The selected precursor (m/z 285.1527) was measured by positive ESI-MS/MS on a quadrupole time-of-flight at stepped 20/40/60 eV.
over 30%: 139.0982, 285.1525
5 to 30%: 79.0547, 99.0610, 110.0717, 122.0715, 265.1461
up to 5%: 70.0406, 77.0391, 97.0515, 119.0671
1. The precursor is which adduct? [M+H]+
2. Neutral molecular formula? C13H18F2N4O
3. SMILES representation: O=C(NCc1nncn1C1CC1)C1CCCC(F)(F)C1
4. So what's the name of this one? N-[(4-cyclopropyl-4H-1,2,4-triazol-3-yl)methyl]-3,3-difluorocyclohexane-1-carboxamide
